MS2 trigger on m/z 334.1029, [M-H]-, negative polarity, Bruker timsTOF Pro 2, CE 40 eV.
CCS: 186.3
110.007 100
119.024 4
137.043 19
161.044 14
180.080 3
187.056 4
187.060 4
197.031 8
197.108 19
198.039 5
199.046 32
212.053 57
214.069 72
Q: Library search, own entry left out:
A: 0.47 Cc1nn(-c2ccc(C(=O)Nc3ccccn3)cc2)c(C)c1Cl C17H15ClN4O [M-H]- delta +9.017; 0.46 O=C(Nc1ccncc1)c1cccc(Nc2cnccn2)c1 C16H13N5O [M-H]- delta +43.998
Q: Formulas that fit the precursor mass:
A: C13H22ClF4NS (+1.2 ppm), C19H17N3OS (+2.8 ppm), C14H23FNO3PS (-5.5 ppm), C10H23ClFN3O4S (+5.9 ppm), C10H17N5O8 (+7.4 ppm); 69 CHNOPSFCl formulas within 10 ppm
Q: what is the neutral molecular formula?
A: C19H17N3OS
Q: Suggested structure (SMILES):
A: Cc1ccc(Sc2ncccc2C(=O)Nc2ccncc2)cc1C
Q: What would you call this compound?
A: 2-[(3,4-dimethylphenyl)sulfanyl]-N-(pyridin-4-yl)pyridine-3-carboxamide
